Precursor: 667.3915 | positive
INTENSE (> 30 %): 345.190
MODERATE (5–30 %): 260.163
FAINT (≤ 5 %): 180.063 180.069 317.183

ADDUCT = [2M+Na]+
FORMULA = C16H26N4O3
FRAGMENTS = 345.190 C16H26N4NaO3+; 260.163 C14H23NNaO2+; 180.063 C7H11NNaO3+
GROUPS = amide, alcohol, pyrrolidine
SMILES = CC1CCC(OCC(=O)N2CCC(O)(Cn3ccnn3)C2)CC1
INSTRUMENT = Bruker timsTOF Pro 2
COLLISION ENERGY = 60 eV
CCS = 255.7
